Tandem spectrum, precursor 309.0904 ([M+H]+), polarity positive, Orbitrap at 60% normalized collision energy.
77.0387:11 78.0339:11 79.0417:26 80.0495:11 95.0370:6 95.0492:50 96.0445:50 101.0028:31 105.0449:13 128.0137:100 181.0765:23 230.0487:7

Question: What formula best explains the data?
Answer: C17H13ClN4
Question: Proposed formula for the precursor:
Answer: C17H14ClN4+
Question: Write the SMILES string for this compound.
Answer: Clc1ccc(NN=C(c2ccccc2)c2ccccn2)nc1
Question: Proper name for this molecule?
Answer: JIB 04
